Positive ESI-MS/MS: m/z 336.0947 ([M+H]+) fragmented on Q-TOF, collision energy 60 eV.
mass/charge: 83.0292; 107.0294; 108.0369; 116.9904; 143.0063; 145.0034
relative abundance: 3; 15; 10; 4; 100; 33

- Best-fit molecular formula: C13H19ClFN3O2S
- Enter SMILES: NS(=O)(=O)NCC1CCCN(Cc2c(F)cccc2Cl)C1
